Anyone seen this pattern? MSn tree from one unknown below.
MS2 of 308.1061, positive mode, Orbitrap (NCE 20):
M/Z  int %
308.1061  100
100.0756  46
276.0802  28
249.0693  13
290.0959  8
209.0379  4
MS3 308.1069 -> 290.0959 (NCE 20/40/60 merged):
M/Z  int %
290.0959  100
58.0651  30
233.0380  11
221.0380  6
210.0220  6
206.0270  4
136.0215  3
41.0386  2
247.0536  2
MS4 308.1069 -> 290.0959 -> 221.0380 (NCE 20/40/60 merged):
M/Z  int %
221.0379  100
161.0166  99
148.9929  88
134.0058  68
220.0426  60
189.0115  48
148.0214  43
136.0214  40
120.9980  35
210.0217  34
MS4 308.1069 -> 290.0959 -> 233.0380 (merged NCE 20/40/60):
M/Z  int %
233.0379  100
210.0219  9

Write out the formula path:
C14H18N3O3S+ -(H2O)-> C14H16N3O2S+ -(C4H7N)-> C10H9N2O2S+
C14H18N3O3S+ -(H2O)-> C14H16N3O2S+ -(C3H7N)-> C11H9N2O2S+
1. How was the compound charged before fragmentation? [M+H]+
2. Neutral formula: C14H17N3O3S
3. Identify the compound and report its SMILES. COC(=O)c1cnc(NCCCNC(C)=O)c2ccsc12
